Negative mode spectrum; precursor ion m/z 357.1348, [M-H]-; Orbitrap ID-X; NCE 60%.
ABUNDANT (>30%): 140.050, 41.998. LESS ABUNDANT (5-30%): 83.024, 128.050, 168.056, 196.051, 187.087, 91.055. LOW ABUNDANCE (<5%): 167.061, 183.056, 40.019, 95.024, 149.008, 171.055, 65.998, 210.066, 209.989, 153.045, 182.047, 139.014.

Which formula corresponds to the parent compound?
C21H18N4O2
Q: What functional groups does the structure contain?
amide; benzene ring; pyridine
Molecular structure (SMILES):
O=C(Cc1nnc(-c2ccc3ncccc3c2)o1)NCCc1ccccc1
